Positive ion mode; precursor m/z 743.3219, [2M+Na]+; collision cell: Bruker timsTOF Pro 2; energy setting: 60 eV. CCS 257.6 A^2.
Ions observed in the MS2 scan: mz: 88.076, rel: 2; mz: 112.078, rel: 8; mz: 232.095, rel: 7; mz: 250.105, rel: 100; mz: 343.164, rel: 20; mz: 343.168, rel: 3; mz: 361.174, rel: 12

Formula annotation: C17H23F3N2O3. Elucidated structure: CN(CC(O)COc1ccc(C(F)(F)F)cc1)C(=O)C1CCCC1N.
